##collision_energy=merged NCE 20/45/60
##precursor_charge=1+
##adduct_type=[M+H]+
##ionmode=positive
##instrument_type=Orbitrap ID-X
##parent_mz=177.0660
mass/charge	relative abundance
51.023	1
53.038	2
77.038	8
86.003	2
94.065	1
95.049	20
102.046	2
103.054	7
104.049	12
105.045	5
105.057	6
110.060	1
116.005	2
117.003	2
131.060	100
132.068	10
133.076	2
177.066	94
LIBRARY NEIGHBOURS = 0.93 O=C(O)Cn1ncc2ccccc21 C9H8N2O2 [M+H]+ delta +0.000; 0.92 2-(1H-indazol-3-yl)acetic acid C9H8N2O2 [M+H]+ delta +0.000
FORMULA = C9H8N2O2
PRECURSOR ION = C9H9N2O2+
FRAGMENTS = 132.068 C8H8N2+, 131.060 C8H7N2+, 77.038 C6H5+
SMILES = OC(=O)Cc1ccc2cn[nH]c2c1
NAME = 2-(1H-indazol-6-yl)acetic acid
